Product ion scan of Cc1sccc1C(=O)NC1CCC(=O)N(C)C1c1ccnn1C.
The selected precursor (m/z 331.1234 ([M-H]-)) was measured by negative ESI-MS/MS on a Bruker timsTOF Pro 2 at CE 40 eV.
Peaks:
(81.0458, 108) [C4H5N2-]
(82.0297, 190) [C4H4NO-]
(96.0039, 176) [C5H4S-]
(97.0118, 999) [C5H5S-]
(140.0174, 337) [C6H6NOS-]
(146.0610, 75) [C9H8NO-]
(162.0385, 785) [C9H8NS-]
(173.0486, 130)
(176.0827, 87) [C9H10N3O-]
(178.0334, 95) [C9H8NOS-]
(206.0281, 749) [C10H8NO2S-]
(331.1232, 64) [C16H19N4O2S-]
